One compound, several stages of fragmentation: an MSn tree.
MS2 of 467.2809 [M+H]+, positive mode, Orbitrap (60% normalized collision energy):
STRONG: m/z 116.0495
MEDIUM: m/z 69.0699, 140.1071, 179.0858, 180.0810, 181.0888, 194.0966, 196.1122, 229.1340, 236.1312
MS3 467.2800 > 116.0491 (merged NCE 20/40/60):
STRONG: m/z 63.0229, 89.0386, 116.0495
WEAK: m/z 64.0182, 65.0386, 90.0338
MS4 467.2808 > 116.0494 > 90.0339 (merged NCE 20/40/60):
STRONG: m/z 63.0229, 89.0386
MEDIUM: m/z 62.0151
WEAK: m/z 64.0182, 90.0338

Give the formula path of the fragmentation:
C30H35N4O+ -(C22H29N3O)-> C8H6N+ -(C2H2)-> C6H4N+
Question: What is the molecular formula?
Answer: C30H34N4O
Question: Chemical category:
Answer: Piperazines
Question: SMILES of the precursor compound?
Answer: C(CCC(=O)NCc1ccc(C#N)cc1)CCN1CCN(c2ccccc2-c2ccccc2)CC1
